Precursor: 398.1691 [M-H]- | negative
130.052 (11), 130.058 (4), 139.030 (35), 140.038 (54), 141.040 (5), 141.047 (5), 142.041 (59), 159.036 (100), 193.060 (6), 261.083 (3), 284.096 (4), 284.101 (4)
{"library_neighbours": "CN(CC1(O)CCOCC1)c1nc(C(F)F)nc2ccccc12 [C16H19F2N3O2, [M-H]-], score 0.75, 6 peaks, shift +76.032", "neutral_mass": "399.1758", "candidate_formulas": "C25H25N3S (-1.4 ppm), C22H23F2N3O2 (+1.4 ppm), C15H29NO11 (+5.8 ppm), C21H31Cl2NO2 (+8.0 ppm), C27H23F2N (-8.7 ppm); 92 CHNOPSFCl formulas within 10 ppm", "formula": "C22H23F2N3O2", "fragments": "159.036 C9H4FN2-, 140.038 C9H4N2-, 139.030 C9H3N2-", "smiles": "OC1(CN(Cc2ccccc2)c2nc(C(F)F)nc3ccccc23)CCOCC1", "name": "4-({benzyl[2-(difluoromethyl)quinazolin-4-yl]amino}methyl)oxan-4-ol", "instrument": "Bruker timsTOF Pro 2", "collision_energy": "60 eV", "ccs": "193.8"}
